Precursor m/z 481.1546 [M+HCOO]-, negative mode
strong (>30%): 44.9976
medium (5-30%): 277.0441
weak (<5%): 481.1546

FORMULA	C20H25FN4O4S
PRECURSOR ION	C21H26FN4O6S-
RDBE	10
SMILES	CCOC(=O)N1CCN(C(=O)CSc2ncc(CO)n2Cc2ccc(F)cc2)CC1
INSTRUMENT	Orbitrap ID-X
COLLISION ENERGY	NCE 15
